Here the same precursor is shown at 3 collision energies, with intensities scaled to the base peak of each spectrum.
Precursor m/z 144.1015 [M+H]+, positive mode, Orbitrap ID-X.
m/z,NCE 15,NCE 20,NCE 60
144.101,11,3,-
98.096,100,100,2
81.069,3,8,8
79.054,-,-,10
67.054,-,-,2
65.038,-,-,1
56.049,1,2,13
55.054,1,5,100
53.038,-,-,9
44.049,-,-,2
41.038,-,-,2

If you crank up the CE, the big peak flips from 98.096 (C6H12N+) to 55.054 (C4H7+).
1. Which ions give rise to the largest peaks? 98.096 C6H12N+; 56.049 C3H6N+; 55.054 C4H7+
2. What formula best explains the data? C7H13NO2
3. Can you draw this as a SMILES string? NC(CC1CCC1)C(=O)O
